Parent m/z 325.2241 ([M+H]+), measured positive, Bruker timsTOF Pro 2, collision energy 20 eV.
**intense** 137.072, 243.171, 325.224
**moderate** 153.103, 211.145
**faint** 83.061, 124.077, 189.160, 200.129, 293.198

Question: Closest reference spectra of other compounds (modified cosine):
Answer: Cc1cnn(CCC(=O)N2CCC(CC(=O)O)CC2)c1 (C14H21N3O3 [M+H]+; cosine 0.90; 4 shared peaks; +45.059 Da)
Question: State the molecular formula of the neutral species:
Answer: C16H28N4O3
Question: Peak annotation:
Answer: 243.171 C12H23N2O3+, 211.145 C11H19N2O2+, 153.103 C8H13N2O+, 137.072 C7H9N2O+, 83.061 C4H7N2+
Question: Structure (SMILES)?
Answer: COCC(COC)N1CCN(C(=O)CCn2cc(C)cn2)CC1
